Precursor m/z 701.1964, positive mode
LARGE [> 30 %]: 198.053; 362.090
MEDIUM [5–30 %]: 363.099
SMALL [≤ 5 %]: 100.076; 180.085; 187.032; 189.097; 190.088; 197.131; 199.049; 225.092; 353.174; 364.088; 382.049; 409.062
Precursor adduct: [2M+Na]+
Determine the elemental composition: C18H17N3O2S
Q: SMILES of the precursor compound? Cc1ccc2nc(NC(=O)CNC(=O)Cc3ccccc3)sc2c1
MS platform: Bruker timsTOF Pro 2
Which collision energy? 60 eV
CCS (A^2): 253.9
